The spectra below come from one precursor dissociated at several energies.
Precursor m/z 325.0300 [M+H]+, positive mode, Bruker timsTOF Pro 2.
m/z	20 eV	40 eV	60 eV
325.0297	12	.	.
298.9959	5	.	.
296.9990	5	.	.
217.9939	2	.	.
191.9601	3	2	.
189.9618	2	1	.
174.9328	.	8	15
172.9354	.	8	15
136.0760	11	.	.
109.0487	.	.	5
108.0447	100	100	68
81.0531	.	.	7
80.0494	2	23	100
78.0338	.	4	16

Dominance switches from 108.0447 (C6H6NO+) to 80.0494 (C5H6N+) across the collision energy range.
{"fragments": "172.9354 C4H2BrN2O+; 136.0760 C8H10NO+; 108.0447 C6H6NO+; 80.0494 C5H6N+; 78.0338 C5H4N+", "formula": "C12H13BrN4O2", "smiles": "CCOc1ncccc1CNC(=O)c1[nH]ncc1Br"}
